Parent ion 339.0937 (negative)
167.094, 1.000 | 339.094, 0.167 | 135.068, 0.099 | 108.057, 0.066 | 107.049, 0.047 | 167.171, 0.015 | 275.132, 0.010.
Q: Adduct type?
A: [M-H]-
Q: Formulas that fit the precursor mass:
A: C14H17FN4O3S (+1.3 ppm), C14H20N4O2S2 (-5.3 ppm), C20H18FO2P (-5.5 ppm), C22H16N2S (-7.2 ppm); 88 CHNOPSFCl formulas within 10 ppm
Q: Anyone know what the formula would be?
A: C14H17FN4O3S
Q: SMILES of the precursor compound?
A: COC1CN(S(=O)(=O)Cc2ccccc2F)CC1c1c[nH]nn1
Q: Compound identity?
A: 4-[(3S,4S)-1-[(2-fluorophenyl)methanesulfonyl]-4-methoxypyrrolidin-3-yl]-1H-1,2,3-triazole
Q: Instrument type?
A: Bruker timsTOF Pro 2
Q: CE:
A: stepped 20/40/60 eV
Q: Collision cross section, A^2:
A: 171.8
